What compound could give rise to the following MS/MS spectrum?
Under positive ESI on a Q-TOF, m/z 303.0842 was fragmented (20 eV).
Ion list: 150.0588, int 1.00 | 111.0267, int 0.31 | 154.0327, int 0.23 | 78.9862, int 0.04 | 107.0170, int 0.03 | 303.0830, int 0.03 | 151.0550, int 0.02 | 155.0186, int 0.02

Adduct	[M+H]+
Formula	C12H18N2O3S2
Smiles	C1CS(=O)(=O)CC(C)N1C(=O)NCCc1cccs1
